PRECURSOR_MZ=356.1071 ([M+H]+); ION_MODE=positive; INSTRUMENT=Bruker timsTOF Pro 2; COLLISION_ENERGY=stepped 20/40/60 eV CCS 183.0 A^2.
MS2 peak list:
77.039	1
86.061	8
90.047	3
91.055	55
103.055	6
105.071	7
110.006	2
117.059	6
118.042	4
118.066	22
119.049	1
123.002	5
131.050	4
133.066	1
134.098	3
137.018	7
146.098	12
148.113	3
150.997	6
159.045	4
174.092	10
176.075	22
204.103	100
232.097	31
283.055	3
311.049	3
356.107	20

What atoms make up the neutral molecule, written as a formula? C18H17N3O3S. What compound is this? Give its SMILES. CCN1C(=O)COC(c2nc(-c3cccs3)no2)C1c1ccccc1.
